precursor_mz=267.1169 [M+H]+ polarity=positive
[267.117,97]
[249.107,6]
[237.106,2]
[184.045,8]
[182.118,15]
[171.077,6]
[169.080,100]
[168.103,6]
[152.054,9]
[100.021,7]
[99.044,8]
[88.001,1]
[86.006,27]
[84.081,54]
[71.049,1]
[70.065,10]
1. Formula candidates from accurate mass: C13H15F5 (+0.9 ppm), C13H18N2O2S (+2.7 ppm), C9H18N2O7 (-6.7 ppm); 21 CHNOPSFCl formulas within 10 ppm
2. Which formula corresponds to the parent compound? C13H18N2O2S
3. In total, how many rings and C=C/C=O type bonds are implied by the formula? 6
4. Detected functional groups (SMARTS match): amide; piperidine; thiazole
5. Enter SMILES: O=C(C1CCOC1)N1CCCCC1c1nccs1
6. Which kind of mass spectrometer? Bruker timsTOF Pro 2
7. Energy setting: 20 eV
8. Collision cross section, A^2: 155.5
